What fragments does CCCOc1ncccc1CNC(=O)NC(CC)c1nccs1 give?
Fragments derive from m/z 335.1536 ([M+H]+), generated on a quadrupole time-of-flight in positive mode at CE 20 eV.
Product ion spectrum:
108.0450:14[C6H6NO+] 126.0378:100[C6H8NS+] 128.0335:4 143.0645:99[C6H11N2S+] 150.0919:27[C9H12NO+] 167.1187:15[C9H15N2O+] 169.0439:29[C7H9N2OS+]
CCS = 178.0
